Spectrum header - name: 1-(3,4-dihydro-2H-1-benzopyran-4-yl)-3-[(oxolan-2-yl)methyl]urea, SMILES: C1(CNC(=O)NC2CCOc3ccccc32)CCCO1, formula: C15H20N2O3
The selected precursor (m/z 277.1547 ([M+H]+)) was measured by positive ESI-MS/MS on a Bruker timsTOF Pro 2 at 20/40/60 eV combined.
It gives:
[67.0543, 4%] = C5H7+
[77.0388, 18%] = C6H5+
[79.0546, 19%] = C6H7+
[84.0812, 4%] = C5H10N+
[85.0652, 29%] = C5H9O+
[102.0922, 100%] = C5H12NO+
[103.0550, 15%] = C8H7+
[105.0707, 77%] = C8H9+
[115.0552, 3%] = C9H7+
[133.0656, 94%] = C9H9O+
[145.0980, 9%] = C6H13N2O2+
